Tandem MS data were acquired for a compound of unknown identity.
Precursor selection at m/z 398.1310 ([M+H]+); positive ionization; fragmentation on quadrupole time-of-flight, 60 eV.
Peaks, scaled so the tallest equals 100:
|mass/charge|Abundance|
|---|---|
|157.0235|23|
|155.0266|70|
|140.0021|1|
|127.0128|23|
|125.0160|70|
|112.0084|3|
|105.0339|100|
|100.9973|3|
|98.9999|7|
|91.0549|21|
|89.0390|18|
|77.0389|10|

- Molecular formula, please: C18H24ClN3O3S
- Which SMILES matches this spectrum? CCN(C1CC1)S(=O)(=O)c1c(C)nn(Cc2cccc(OC)c2Cl)c1C
